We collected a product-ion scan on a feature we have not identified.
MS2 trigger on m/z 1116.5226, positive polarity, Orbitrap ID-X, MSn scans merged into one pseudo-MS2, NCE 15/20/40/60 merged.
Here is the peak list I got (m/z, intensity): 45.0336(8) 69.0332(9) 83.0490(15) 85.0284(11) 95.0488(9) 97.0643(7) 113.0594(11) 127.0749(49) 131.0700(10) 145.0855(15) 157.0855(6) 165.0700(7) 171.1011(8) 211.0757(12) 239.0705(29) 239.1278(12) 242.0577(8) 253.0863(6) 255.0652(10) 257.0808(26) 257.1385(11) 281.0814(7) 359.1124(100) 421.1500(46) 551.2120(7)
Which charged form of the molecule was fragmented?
[M+NH4]+
Neutral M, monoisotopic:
1098.4883
Annotate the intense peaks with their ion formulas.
239.1278 C13H19O4+, 145.0855 C7H13O3+, 127.0749 C7H11O2+, 113.0594 C6H9O2+, 83.0490 C5H7O+
Write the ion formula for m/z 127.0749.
C7H11O2+
Elemental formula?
C53H78O24
RDBE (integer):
15
How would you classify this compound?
Carbohydrates and carbohydrate conjugates
What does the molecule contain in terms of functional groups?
ketone, phenol, alcohol, methoxy, glycoside, benzene ring
Structure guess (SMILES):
COC(C(=O)C(O)C(C)O)C1Cc2cc3cc(OC4CC(OC5CC(O)C(O)C(C)O5)C(OC)C(C)O4)c(C)c(O)c3c(O)c2C(=O)C1OC1CC(OC2CC(OC3CC(C)(O)C(O)C(C)O3)C(O)C(C)O2)C(O)C(C)O1
